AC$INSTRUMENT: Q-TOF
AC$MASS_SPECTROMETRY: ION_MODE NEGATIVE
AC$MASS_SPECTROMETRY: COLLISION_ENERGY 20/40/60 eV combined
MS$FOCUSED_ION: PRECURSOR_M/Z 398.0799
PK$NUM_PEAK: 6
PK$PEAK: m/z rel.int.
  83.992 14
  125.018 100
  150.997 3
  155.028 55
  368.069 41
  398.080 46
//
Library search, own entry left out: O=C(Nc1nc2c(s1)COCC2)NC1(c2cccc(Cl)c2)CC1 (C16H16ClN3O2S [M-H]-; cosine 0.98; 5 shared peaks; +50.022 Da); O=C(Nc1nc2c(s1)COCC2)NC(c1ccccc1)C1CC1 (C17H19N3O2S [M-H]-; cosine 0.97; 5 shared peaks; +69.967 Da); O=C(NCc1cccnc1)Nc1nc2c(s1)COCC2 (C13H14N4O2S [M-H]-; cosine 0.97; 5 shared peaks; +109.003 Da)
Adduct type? [M-H]-
Candidate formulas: C17H16F3N3O3S (+1.8 ppm), C14H23ClFN3O3S2 (+4.6 ppm), C13H22ClF4NO4S (-5.6 ppm), C19H15ClFN5O2 (-6.7 ppm), C16H24Cl2FNO3S (+8.5 ppm); 188 CHNOPSFCl formulas within 10 ppm
Give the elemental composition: C17H16F3N3O3S
Which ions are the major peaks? 368.069 C16H13F3N3O2S-; 155.028 C6H7N2OS-; 150.997 C6H3N2OS-; 125.018 C5H5N2S-
Degrees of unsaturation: 10
Putative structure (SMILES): O=C(Nc1nc2c(s1)COCC2)NC1(c2cccc(OC(F)(F)F)c2)CC1
